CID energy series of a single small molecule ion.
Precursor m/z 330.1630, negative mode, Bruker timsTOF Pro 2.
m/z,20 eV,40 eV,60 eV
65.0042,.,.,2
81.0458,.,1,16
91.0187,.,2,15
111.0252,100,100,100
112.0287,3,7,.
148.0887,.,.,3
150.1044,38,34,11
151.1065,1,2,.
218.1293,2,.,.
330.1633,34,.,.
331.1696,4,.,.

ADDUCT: [M-H]-
FRAGMENTS: 111.0252 C6H4FO-; 91.0187 C6H3O-; 81.0458 C4H5N2-
FORMULA: C18H22FN3O2
NAME: 4-(3-fluorophenoxy)-1-[3-(1H-pyrazol-5-yl)piperidin-1-yl]butan-1-one
SMILES: c1(C2CCCN(C(=O)CCCOc3cccc(F)c3)C2)ccn[nH]1
